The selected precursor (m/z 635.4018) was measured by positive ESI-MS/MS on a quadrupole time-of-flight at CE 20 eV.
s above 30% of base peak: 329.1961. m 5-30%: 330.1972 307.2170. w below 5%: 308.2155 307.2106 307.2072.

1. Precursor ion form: [2M+Na]+
2. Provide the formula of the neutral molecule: C16H26N4O2
3. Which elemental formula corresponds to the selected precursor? C32H52N8NaO4+
